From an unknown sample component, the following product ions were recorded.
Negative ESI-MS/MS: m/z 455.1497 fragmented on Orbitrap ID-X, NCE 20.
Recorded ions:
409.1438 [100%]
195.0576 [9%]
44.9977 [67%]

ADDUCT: [M+HCOO]-
FORMULA: C22H23ClN4O2
SMILES: c1(C)nccn1-c1ncccc1CNC(=O)C1(c2ccccc2Cl)CCOCC1
